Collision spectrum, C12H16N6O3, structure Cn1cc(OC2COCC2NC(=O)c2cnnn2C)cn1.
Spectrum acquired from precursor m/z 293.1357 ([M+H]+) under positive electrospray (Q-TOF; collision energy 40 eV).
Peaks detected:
**S, > 30 %** 82.0293	99.0558	110.0721	111.0795
**M, 5–30 %** 83.0483	84.0560	97.0645	111.0560	112.0509	125.0591	126.0541	127.0621
CCS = 166.4
